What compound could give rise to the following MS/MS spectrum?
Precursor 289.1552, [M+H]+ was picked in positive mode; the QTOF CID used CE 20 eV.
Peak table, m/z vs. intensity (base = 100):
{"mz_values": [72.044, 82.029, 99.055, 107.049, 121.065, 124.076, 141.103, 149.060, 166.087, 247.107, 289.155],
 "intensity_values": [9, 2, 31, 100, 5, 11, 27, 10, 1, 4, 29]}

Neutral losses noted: C3H6 (propene) to 247.107
Elemental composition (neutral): C16H20N2O3
Rings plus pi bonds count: 8
In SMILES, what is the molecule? CC(C)c1cc(CNC(=O)CCc2ccc(O)cc2)on1
